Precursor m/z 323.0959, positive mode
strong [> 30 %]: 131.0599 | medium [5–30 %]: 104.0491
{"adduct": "[M+H]+", "formula": "C17H14N4OS", "fragments": "131.0599 C8H7N2+", "smiles": "Cn1c(SCc2nc3ccccc3[nH]2)nc(=O)c2ccccc21", "instrument": "Orbitrap ID-X", "collision_energy": "NCE 60"}
